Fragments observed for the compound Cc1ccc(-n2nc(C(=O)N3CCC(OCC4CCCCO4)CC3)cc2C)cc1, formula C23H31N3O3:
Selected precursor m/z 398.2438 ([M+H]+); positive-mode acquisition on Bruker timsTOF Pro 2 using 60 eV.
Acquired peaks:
m/z 103.055/3  130.066/5  144.082/3  155.062/12  156.069/31  171.092/2  199.088/100.
